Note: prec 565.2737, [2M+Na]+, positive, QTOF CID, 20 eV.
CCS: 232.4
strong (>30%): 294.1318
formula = C13H21NO5
fragments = 294.1318 C13H21NNaO5+
